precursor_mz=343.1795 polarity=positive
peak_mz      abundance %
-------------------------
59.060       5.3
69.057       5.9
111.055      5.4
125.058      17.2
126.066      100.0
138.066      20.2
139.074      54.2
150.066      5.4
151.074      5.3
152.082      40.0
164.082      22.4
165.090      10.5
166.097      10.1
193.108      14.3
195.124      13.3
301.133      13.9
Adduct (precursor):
[M+H]+
Exact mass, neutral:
342.1726
What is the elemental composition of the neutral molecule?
C15H26N4O3S
Assigned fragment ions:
164.082 C8H10N3O+, 152.082 C7H10N3O+, 139.074 C6H9N3O+, 138.066 C6H8N3O+, 125.058 C5H7N3O+
Number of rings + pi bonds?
5
Top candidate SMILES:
CCCOc1cc(N2CCN(S(=O)(=O)CCC)CC2)nc(C)n1
Instrument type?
Orbitrap ID-X
Energy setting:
60% (normalized)
